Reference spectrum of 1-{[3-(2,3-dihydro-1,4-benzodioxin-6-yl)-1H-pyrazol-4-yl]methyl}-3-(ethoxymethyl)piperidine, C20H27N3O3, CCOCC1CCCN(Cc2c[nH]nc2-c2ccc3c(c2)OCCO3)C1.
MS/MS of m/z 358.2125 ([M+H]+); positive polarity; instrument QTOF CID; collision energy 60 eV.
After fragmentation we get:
strong (>30%): 131.061 [C8H7N2+] 132.046 159.056 [C9H7N2O+] 188.071 215.082 [C12H11N2O2+]
medium (5-30%): 98.097 [C6H12N+] 104.050 107.013 [C6H3O2+] 115.055 116.051 143.061 [C9H7N2+] 144.139 [C8H18NO+] 161.061 172.040 [C10H6NO2+] 187.053 198.056 [C12H8NO2+]
Collision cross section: 184.7
